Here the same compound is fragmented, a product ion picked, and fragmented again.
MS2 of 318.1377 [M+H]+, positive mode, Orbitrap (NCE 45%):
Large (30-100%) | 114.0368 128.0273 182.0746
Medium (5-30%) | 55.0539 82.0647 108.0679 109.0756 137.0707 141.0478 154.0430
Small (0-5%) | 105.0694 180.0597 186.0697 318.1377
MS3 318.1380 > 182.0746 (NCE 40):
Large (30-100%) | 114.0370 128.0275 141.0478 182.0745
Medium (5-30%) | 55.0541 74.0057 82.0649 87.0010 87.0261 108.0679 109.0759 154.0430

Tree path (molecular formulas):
C15H20N5OS+ -(C7H8N2O)-> C8H12N3S+
Provide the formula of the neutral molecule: C15H19N5OS
Canonical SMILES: c1cnc(OCC2CCCN(c3nnc(C4CC4)s3)C2)nc1
